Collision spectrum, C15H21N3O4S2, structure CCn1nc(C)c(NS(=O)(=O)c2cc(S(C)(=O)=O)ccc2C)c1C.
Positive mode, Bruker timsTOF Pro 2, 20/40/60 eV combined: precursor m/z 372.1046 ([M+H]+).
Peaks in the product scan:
over 30% | 372.1054; 124.0873
5 to 30% | 139.1107; 138.1031; 98.0838; 83.0604
